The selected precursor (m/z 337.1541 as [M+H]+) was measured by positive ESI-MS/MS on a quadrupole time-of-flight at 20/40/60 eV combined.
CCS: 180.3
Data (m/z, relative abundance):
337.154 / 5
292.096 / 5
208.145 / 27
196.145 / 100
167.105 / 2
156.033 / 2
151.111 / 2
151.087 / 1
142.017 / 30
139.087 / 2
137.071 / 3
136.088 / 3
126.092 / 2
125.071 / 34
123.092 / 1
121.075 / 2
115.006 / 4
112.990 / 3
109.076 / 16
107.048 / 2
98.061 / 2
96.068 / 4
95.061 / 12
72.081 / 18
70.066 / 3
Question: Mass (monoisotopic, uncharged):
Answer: 336.1465
Question: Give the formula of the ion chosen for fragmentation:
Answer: C15H22ClN6O+
Question: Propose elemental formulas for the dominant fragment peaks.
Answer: 196.145 C10H18N3O+; 142.017 C5H5ClN3+; 125.071 C6H9N2O+
Question: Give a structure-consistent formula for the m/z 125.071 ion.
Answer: C6H9N2O+
Question: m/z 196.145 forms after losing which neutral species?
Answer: C5H4ClN3
Question: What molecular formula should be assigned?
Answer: C15H21ClN6O
Question: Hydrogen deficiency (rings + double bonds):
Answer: 8
Question: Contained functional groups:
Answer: tertiary amine; aniline nitrogen; morpholine; pyrazole; pyrimidine; aryl chloride
Question: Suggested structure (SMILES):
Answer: CCN1CCOC(CNc2ncc(Cl)cn2)C1c1cnn(C)c1
Question: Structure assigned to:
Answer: 5-chloro-N-{[(2S,3S)-4-ethyl-3-(1-methyl-1H-pyrazol-4-yl)morpholin-2-yl]methyl}pyrimidin-2-amine
